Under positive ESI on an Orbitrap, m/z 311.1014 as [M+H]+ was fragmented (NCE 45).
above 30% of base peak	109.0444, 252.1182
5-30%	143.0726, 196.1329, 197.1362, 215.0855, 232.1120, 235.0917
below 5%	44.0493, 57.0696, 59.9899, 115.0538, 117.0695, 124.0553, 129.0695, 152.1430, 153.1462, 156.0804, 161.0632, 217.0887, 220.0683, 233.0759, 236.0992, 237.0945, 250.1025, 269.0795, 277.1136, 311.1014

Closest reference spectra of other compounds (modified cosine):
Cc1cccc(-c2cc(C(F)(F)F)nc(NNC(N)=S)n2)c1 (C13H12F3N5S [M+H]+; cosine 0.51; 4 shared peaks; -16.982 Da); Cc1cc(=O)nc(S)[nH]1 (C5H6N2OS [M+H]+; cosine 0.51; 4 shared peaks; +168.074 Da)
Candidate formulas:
C18H15FN2S (+0.4 ppm), C11H23N2O2PS2 (+0.9 ppm), C17H17ClF2O (+1.7 ppm), C15H13F3N2O2 (+3.9 ppm), C7H18ClF3N6S (-4.2 ppm); 29 CHNOPSFCl formulas within 5 ppm
Elemental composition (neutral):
C18H15FN2S
What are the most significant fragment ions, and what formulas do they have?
252.1182 C17H15FN+; 235.0917 C17H12F+; 232.1120 C17H14N+; 143.0726 C10H9N+; 109.0444 C7H6F+
Are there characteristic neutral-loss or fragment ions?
109.0444 = fluorobenzyl, 57.0696 = butyl cation
Elucidated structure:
Fc1ccc(C2NC(=S)NC3=C2CCc2ccccc23)cc1
